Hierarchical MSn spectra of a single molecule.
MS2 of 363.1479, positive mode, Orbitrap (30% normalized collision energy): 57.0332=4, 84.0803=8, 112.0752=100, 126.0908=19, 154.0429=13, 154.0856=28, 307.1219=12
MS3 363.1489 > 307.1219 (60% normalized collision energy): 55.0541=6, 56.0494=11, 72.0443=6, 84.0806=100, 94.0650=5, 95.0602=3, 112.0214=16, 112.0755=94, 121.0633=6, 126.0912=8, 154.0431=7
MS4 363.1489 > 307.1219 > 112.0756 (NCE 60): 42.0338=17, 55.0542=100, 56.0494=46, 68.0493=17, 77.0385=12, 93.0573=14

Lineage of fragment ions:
C17H23N4O3S+ -(C3H4O)-> C14H19N4O2S+ -(C8H9N3OS)-> C6H10NO+
ADDUCT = [M+H]+
FORMULA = C17H22N4O3S
SMILES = CCc1nnc(-c2cc(NC(=O)C3CCN(C(C)=O)CC3)c(C)s2)o1
NAME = 1-ACETYL-N-[5-(5-ETHYL-1,3,4-OXADIAZOL-2-YL)-2-METHYLTHIOPHEN-3-YL]PIPERIDINE-4-CARBOXAMIDE
